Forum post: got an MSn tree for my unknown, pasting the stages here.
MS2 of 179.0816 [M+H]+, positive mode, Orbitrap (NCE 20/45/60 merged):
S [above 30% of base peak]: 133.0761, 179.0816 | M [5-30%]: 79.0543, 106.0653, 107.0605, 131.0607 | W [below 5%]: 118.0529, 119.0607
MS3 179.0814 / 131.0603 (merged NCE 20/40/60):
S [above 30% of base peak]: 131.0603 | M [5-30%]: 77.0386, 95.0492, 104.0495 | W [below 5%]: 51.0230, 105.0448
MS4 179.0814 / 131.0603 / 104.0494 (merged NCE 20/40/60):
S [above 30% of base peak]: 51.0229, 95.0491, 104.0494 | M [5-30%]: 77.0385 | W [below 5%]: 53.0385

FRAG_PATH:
C9H11N2O2+, minus CH4O2 gives C8H7N2+, minus CHN gives C7H6N+
FORMULA	C9H10N2O2
SMILES	O=C(O)C1CCc2ncncc2C1
NAME	5,6,7,8-tetrahydroquinazoline-6-carboxylic acid
